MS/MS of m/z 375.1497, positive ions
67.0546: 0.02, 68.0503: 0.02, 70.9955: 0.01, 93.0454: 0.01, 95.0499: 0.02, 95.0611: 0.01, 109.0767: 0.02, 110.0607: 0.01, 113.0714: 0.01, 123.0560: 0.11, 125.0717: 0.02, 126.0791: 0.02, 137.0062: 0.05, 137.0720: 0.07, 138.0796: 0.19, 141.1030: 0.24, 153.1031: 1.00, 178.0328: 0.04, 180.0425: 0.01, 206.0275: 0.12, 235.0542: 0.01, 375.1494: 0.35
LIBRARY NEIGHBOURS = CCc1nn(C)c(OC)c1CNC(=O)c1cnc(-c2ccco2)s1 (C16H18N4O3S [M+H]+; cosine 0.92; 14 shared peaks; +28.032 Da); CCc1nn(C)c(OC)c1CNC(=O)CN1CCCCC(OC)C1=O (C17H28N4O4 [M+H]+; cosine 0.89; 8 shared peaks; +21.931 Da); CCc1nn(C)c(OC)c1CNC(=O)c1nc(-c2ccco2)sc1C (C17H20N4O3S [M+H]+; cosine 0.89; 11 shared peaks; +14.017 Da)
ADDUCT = [M+H]+
CANDIDATE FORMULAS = C18H22N4O3S (+3.1 ppm), C17H25Cl2FN4 (-4.3 ppm), C16H24FN2O5P (+4.6 ppm); 103 CHNOPSFCl formulas within 10 ppm
FORMULA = C18H22N4O3S
SMILES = CCc1nn(C)c(OC)c1CNC(=O)c1sc(-c2ccc(C)o2)nc1C
INSTRUMENT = Bruker timsTOF Pro 2
COLLISION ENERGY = stepped 20/40/60 eV
CCS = 197.4
